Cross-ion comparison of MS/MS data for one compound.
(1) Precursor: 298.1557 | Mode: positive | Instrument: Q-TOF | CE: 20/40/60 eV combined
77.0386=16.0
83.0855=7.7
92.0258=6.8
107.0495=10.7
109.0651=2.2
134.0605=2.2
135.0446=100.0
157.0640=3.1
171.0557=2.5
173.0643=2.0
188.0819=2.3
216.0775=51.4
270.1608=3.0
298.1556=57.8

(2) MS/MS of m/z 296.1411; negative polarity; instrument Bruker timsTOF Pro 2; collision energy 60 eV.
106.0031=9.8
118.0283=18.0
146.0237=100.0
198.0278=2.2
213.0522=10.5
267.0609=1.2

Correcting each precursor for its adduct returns 297.1484 from 298.1557 as [M+H]+; 297.1484 from 296.1411 as [M-H]-.
formula: C17H19N3O2
fragments: from the [M+H]+ precursor, 216.0775 C11H10N3O2+; 107.0495 C7H7O+; 92.0258 C4H2N3+; 83.0855 C6H11+; 77.0386 C6H5+
smiles: N(c1oc(-c2ccc(OC)cc2)nc1C#N)C1CCCCC1
